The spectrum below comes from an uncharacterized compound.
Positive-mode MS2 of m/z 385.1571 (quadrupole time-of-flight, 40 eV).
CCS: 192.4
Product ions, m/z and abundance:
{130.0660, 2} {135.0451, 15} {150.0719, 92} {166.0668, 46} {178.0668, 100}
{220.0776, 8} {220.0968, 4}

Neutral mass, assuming [M+H]+: 385.1571 - 1.0073 = 384.1498 Da.
Formula: C21H21FN2O4, +3.4 ppm, RDBE 12 (one of 115 candidates at 10 ppm).
Can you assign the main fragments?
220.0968 C12H14NO3+, loss of C9H8FNO
220.0776 C12H11FNO2+, loss of C9H11NO2
178.0668 C10H9FNO+, loss of C11H13NO3
166.0668 C9H9FNO+, loss of C12H13NO3
150.0719 C9H9FN+, loss of C12H13NO4
These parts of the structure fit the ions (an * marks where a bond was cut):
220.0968 *CCC(=O)N(C)Cc1ccc(C(=O)O)cc1
220.0776 *C(=O)CCN1C(=O)CCc2cc(F)ccc21
178.0668 *CN1C(=O)CCc2cc(F)ccc21
166.0668 *N1C(=O)CCc2cc(F)ccc21
Answer: 4-{[3-(6-fluoro-2-oxo-1,2,3,4-tetrahydroquinolin-1-yl)-N-methylpropanamido]methyl}benzoic acid; C21H21FN2O4; c1(C(=O)O)ccc(CN(C)C(=O)CCN2C(=O)CCc3cc(F)ccc32)cc1
